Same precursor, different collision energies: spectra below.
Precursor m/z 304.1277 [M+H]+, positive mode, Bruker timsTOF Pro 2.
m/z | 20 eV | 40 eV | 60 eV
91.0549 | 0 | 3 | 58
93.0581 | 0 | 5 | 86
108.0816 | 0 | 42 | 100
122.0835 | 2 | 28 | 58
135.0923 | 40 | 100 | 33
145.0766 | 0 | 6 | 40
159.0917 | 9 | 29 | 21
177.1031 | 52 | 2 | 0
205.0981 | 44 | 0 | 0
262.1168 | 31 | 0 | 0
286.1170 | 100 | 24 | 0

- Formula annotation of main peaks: 286.1170 C13H15F3N3O+; 262.1168 C11H15F3N3O+; 205.0981 C11H13N2O2+; 159.0917 C10H11N2+; 122.0835 C7H10N2+
- What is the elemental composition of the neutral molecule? C13H16F3N3O2
- Assigned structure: CC(=O)Nc1ccc(C)cc1NCC(=O)NCC(F)(F)F
- What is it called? 2-[(2-acetamido-5-methylphenyl)amino]-N-(2,2,2-trifluoroethyl)acetamide
